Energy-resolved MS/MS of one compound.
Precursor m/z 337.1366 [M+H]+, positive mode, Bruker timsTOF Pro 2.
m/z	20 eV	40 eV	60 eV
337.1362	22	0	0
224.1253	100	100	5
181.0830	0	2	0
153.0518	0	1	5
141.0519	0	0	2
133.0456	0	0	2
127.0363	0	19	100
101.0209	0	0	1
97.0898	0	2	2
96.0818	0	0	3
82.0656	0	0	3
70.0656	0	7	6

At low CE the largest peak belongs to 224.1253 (C13H16F2N+); by high CE, 127.0363 (C7H5F2+) is largest.
1. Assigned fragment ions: 224.1253 C13H16F2N+, 127.0363 C7H5F2+
2. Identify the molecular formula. C17H18F2N2O3
3. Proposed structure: O=C(O)c1coc(CN2CCC(Cc3c(F)cccc3F)CC2)n1
